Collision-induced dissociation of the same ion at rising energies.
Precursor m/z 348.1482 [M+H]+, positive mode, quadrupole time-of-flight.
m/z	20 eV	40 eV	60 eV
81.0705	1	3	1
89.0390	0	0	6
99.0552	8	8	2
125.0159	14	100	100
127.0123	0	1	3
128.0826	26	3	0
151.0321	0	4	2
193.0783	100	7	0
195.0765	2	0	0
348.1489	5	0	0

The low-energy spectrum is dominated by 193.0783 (C12H14Cl+), the high-energy spectrum by 125.0159 (C7H6Cl+).
{"formula": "C18H22ClN3O2", "smiles": "CCc1nnc(CNC(=O)C2(c3ccc(Cl)cc3)CCCCC2)o1", "name": "1-(4-chlorophenyl)-N-[(5-ethyl-1,3,4-oxadiazol-2-yl)methyl]cyclohexane-1-carboxamide"}
